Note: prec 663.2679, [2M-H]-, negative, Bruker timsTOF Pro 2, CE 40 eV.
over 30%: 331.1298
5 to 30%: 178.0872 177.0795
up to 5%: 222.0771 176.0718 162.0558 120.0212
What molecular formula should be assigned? C17H20N2O5
Report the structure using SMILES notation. CCC(NC(=O)c1ccc(OCc2c(C)noc2C)cc1)C(=O)O
